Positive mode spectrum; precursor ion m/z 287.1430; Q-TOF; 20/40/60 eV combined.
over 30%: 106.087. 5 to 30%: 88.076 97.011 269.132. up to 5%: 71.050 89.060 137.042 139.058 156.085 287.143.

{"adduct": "[M+H]+", "candidate_formulas": "C13H22N2O3S (+2.1 ppm), C12H24ClFO4 (+3.5 ppm), C7H23N6O2PS (+5.7 ppm), C13H22F4S (-7.4 ppm); 27 CHNOPSFCl formulas within 10 ppm", "formula": "C13H22N2O3S", "fragments": "269.132 C13H21N2O2S+; 139.058 C8H11S+; 106.087 C4H12NO2+; 97.011 C5H5S+; 88.076 C4H10NO+", "neutral_losses": "H2O (water) to 269.132", "smiles": "CC(CNC(=O)NC(C)(CO)CO)Cc1cccs1"}
